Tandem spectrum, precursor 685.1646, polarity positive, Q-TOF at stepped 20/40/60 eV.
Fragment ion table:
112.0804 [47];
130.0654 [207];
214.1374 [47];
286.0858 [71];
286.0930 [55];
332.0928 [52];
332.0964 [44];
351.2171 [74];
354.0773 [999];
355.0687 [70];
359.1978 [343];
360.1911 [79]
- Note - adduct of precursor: [2M+Na]+
- Predicted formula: C14H18FNO5S
- The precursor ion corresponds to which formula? C28H36F2N2NaO10S2+
- Double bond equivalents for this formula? 6
- Connectivity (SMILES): O(C)CC1(C(=O)O)CCCN1S(=O)(=O)c1cc(C)cc(F)c1
